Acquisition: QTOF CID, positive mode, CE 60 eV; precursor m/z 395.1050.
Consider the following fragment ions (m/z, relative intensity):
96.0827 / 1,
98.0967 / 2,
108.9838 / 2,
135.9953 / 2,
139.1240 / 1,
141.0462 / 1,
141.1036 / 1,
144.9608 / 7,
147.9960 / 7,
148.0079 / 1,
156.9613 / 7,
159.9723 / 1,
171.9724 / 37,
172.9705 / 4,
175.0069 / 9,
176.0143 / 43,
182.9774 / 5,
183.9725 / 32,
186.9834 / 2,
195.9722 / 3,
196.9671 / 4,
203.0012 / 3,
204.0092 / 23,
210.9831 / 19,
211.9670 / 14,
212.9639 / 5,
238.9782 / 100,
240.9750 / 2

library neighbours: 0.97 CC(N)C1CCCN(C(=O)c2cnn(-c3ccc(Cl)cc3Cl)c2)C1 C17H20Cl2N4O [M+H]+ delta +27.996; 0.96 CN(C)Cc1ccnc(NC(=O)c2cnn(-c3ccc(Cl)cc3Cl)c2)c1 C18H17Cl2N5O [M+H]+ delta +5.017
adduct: [M+H]+
formula: C18H20Cl2N4O2
smiles: C(=O)(c1cnn(-c2ccc(Cl)cc2Cl)c1)N1CCCC(CNC(C)=O)C1
